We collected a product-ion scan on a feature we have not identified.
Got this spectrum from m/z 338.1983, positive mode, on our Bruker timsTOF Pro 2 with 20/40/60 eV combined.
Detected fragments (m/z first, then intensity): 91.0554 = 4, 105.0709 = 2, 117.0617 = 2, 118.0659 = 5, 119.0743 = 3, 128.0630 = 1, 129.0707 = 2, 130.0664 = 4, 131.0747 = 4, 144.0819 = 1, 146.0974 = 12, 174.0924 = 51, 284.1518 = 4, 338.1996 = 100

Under [M+H]+, neutral M equals 338.1983 - 1.0073 = 337.1910 Da.
Mass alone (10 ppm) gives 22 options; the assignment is C19H23N5O, error +2.3 ppm, RDBE 11.
Major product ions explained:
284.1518 C15H18N5O+, loss of C4H6
174.0924 C11H12NO+, loss of C8H12N4
146.0974 C10H12N+, loss of C9H12N4O
131.0747 C9H9N+, loss of C10H15N4O
130.0664 C9H8N+, loss of C10H16N4O
118.0659 C8H8N+, loss of C11H16N4O
91.0554 C7H7+, loss of C12H17N5O; benzyl/tropylium
Cleavage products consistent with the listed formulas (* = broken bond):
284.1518 *Nc1cc(NCc2cccc(N3CCCC3=O)c2)ncn1
174.0924 *Cc1cccc(N2CCCC2=O)c1
91.0554 *Cc1cccc(*)c1
The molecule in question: 1-{3-[({6-[(cyclopropylmethyl)amino]pyrimidin-4-yl}amino)methyl]phenyl}pyrrolidin-2-one (C19H23N5O), SMILES c1(NCc2cccc(N3CCCC3=O)c2)cc(NCC2CC2)ncn1.
